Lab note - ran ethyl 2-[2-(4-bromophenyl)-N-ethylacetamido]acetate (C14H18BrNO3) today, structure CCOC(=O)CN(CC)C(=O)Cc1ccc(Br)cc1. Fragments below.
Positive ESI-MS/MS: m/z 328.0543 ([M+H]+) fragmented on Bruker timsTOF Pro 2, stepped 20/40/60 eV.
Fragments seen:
productMz: 132.1025 y: 100 ann: C6H14NO2+
productMz: 168.9652 y: 42 ann: C7H6Br+
productMz: 90.0465 y: 13 ann: C7H6+
productMz: 89.0391 y: 7 ann: C7H5+
productMz: 282.0122 y: 6 ann: C12H13BrNO2+
productMz: 104.0709 y: 4 ann: C4H10NO2+
productMz: 328.0555 y: 3 ann: C14H19BrNO3+
productMz: 254.0172 y: 3 ann: C11H13BrNO+
